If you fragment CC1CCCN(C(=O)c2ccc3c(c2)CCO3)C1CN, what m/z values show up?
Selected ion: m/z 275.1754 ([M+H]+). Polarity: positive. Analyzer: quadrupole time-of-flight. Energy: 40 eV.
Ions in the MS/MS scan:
{"mz_array": [91.0550, 119.0499, 147.0449, 258.1498], "intensity_array": [6, 7, 100, 4]}
